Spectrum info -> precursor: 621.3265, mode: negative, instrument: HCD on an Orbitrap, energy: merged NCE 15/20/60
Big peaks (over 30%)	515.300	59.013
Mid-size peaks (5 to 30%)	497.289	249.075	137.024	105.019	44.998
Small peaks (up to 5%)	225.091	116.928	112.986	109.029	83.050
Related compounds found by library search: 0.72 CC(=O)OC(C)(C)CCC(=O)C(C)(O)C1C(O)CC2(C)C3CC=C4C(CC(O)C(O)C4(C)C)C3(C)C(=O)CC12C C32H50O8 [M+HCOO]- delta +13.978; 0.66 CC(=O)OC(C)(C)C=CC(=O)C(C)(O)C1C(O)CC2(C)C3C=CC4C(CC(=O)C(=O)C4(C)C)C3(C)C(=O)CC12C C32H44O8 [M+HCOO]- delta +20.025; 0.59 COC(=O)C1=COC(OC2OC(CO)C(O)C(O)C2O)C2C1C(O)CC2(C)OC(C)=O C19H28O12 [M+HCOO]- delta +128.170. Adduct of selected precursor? [M+HCOO]-. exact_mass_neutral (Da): 576.3298. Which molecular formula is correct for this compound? C32H48O9. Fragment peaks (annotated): 515.300 C30H43O7-; 497.289 C30H41O6-; 249.075 C13H13O5-; 137.024 C7H5O3-; 59.013 C2H3O2-; 44.998 CHO2-. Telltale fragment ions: 59.013 = acetate or sugar cross-ring ion. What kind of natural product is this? Terpenoids > Steroids > Cardenolides. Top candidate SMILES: COC1CC(OC2CCC3(C)C(CCC4C3CCC3(C)C(C5=CC(=O)OC5)C(OC(C)=O)CC43O)C2)OC(C)C1O. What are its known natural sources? Nerium oleander, Plumeria obtusa.
